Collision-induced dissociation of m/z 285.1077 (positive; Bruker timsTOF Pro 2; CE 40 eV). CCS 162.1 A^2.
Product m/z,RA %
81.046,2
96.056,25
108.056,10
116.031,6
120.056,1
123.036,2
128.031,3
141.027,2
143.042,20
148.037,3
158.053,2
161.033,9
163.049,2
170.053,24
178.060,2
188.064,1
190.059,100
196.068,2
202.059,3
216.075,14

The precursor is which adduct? [M+H]+. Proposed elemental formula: C11H11F3N6. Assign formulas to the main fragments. 190.059 C7H7F3N3+, 170.053 C7H6F2N3+, 96.056 C4H6N3+. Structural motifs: pyrimidine, trifluoromethyl. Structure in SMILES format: Cc1cc(C(F)(F)F)nc(N2CC(c3nc[nH]n3)C2)n1.
